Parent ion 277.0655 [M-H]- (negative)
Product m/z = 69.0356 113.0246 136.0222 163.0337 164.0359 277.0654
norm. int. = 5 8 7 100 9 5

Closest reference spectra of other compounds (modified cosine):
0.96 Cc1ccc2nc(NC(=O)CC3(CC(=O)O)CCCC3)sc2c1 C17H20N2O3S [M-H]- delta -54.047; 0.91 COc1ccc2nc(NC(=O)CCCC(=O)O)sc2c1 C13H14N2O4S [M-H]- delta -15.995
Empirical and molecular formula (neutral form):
C13H14N2O3S
Can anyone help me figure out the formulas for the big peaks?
163.0337 C8H7N2S-; 136.0222 C7H6NS-; 113.0246 C5H5O3-
Annotation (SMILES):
Cc1ccc2nc(NC(=O)CCCC(=O)O)sc2c1
Instrument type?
Bruker timsTOF Pro 2
CE:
stepped 20/40/60 eV
Collision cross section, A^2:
164.9
